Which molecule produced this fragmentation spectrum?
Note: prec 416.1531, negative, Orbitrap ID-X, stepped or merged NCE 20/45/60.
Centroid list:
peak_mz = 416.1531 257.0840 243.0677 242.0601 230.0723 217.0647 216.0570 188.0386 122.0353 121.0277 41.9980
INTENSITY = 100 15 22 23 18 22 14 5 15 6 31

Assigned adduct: [M-H]-. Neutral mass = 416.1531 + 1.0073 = 417.1604 Da.
Elemental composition C23H20FN5O2 (+0.7 ppm, RDBE 16), picked from 70 formulas within 5 ppm.
Candidate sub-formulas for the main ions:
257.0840 C13H10FN4O-, loss of C10H9NO
41.9980 CNO-, loss of C22H19FN4O; cyanate
Verdict: C(C(=O)Nc1ccc2c(c1)CCC2)n1cc(-c2noc(-c3ccc(F)cc3)n2)nc1C (formula C23H20FN5O2).
